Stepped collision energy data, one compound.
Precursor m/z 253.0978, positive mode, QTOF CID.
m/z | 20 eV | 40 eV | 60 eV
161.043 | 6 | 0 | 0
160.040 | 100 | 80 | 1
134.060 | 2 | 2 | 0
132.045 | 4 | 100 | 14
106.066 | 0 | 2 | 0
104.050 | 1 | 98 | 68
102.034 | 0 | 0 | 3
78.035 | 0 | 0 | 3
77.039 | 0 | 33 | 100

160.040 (C9H6NO2+) is most intense at low collision energy but is overtaken by 77.039 (C6H5+) at high collision energy.
Question: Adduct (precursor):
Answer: [M+H]+
Question: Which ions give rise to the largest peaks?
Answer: 160.040 C9H6NO2+; 132.045 C8H6NO+; 104.050 C7H6N+; 77.039 C6H5+
Question: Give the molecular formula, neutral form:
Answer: C15H12N2O2
Question: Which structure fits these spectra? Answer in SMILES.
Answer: Nc1c(C(=O)Nc2ccccc2)oc2ccccc12
